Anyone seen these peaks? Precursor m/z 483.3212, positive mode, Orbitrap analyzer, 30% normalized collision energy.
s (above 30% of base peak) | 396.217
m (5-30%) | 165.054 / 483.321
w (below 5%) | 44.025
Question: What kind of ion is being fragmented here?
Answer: [M]+
Question: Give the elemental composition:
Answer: C29H43N2O4+
Question: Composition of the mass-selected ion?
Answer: C29H43N2O4+
Question: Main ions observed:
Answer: 396.217 C24H30NO4+
Question: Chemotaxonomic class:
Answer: Anilides
Question: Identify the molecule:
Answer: Otilonium
Question: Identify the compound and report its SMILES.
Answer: C(=O)(OCC[N+](C)(CC)CC)c1ccc(NC(=O)c2ccccc2OCCCCCCCC)cc1
